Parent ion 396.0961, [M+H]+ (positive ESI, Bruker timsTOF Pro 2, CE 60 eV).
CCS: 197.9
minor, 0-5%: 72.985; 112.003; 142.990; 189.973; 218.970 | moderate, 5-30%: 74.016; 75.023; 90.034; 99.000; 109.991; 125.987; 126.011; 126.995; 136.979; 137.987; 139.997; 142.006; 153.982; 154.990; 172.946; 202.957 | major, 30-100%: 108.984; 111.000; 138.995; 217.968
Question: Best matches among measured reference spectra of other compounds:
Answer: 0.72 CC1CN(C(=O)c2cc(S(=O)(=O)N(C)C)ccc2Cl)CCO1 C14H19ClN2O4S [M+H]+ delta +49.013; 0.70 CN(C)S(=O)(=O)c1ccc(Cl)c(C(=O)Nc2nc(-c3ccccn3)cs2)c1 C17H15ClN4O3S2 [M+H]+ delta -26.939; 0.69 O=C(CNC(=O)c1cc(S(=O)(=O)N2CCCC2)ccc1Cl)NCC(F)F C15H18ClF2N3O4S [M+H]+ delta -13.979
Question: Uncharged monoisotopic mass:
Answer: 395.0882
Question: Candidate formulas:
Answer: C15H20ClF2N3O3S (+1.6 ppm), C14H22Cl2F3NO4 (+2.6 ppm), C10H20F2N3O9P (-4.3 ppm), C12H18FN5O7S (-5.8 ppm); 176 CHNOPSFCl formulas within 10 ppm
Question: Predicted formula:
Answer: C15H20ClF2N3O3S
Question: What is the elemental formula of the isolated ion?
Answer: C15H21ClF2N3O3S+
Question: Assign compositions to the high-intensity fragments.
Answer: 217.968 C7H5ClNO3S+, 172.946 C6H2ClO2S+, 138.995 C7H4ClO+, 108.984 C6H2Cl+, 75.023 C6H3+
Question: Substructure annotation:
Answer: amide, secondary amine, sulfonamide, benzene ring, piperazine, aryl chloride
Question: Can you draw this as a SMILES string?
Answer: CC(C)NS(=O)(=O)c1ccc(Cl)c(C(=O)N2CCNCC2C(F)F)c1
